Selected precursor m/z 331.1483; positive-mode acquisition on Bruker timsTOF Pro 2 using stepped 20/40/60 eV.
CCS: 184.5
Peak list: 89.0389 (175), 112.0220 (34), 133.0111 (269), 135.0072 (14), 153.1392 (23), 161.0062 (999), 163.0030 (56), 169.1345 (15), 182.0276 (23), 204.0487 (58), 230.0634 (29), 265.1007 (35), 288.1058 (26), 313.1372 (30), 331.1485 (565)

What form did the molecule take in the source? [M+H]+. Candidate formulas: C18H22N2O2S (+2.5 ppm), C15H21ClF2N4 (-3.8 ppm), C10H27ClN6S2 (-5.1 ppm), C17H21F3O3 (-9.9 ppm); 60 CHNOPSFCl formulas within 10 ppm. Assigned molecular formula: C18H22N2O2S. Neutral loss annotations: H2O (water) to 313.1372. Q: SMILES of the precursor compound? O=C(c1cc2ccccc2s1)N1CCN(C2CCCC2O)CC1. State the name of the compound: 2-[4-(1-benzothiophene-2-carbonyl)piperazin-1-yl]cyclopentan-1-ol.
